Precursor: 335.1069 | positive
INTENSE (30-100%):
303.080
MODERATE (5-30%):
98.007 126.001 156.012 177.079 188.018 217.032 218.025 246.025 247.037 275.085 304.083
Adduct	[M+H]+
Neutral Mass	334.0987
Formula	C16H18N2O4S
Fragments	303.080 C15H15N2O3S+; 275.085 C14H15N2O2S+; 246.025 C12H8NO3S+; 156.012 C6H6NO2S+; 126.001 C5H4NOS+
Neutral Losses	CH4O (methanol) to 303.080
Smiles	s1cnc(COC)c1C(=O)N1CC(C)Oc2ccc(OC)cc21
Instrument	Bruker timsTOF Pro 2
Collision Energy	20/40/60 eV combined
Ccs	175.3
